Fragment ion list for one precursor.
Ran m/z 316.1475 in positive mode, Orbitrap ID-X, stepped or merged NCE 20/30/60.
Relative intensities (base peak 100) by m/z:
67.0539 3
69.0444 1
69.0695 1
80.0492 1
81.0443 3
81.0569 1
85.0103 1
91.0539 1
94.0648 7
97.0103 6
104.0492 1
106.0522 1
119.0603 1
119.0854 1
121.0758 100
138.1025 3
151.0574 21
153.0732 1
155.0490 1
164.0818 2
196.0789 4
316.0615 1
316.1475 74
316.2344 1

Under [M+H]+, neutral M equals 316.1475 - 1.0073 = 315.1402 Da.
Formula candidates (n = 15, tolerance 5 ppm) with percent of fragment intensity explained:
C17H21N3OS -1.0 ppm, 100%
C10H18FN9S +3.9 ppm, 95%
C14H22FN3O2S -4.6 ppm, 99%
Fragment-based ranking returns C17H21N3OS; error = -1.0 ppm, RDBE = 9.
Key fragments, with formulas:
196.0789 C10H14NOS+, loss of C7H8N2
151.0574 C9H11S+, loss of C8H11N3O
138.1025 C7H12N3+, loss of C10H10OS
121.0758 C7H9N2+, loss of C10H13NOS
97.0103 C5H5S+, loss of C12H17N3O
94.0648 C6H8N+, loss of C11H14N2OS
67.0539 C5H7+, loss of C12H15N3OS
Explained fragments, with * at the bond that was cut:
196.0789 *NC(=O)C1(c2cccs2)CCCC1
151.0574 *C1(c2cccs2)CCCC1
138.1025 *NC1CCn2nccc2C1
121.0758 *C1CCn2nccc2C1
These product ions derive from O=C(NC1CCn2nccc2C1)C1(c2cccs2)CCCC1, molecular formula C17H21N3OS.
